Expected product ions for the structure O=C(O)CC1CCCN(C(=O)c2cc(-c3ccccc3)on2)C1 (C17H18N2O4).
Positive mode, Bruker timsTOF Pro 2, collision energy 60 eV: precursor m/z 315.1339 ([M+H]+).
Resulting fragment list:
77.0386 : 62 (C6H5+)
79.0542 : 17 (C6H7+)
80.0495 : 5 (C5H6N+)
81.0337 : 5 (C5H5O+)
81.0699 : 12 (C6H9+)
89.0387 : 26
91.0543 : 4 (C7H7+)
96.0808 : 14 (C6H10N+)
105.0338 : 100 (C7H5O+)
114.0467 : 7
116.0497 : 45 (C8H6N+)
172.0402 : 31 (C10H6NO2+)
